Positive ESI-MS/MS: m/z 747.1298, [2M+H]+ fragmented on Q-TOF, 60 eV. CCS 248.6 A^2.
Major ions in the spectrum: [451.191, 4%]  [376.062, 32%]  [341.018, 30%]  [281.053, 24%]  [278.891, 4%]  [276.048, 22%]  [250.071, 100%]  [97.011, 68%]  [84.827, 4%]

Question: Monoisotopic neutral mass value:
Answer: 373.0596
Question: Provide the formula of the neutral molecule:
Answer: C16H14F3NO4S
Question: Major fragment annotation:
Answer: 97.011 C5H5S+
Question: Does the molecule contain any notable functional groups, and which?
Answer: ester, amide, methoxy, benzene ring, thiophene, trifluoromethyl
Question: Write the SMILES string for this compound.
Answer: c1cscc1CC(=O)Nc1ccc(C(=O)OC)cc1OCC(F)(F)F
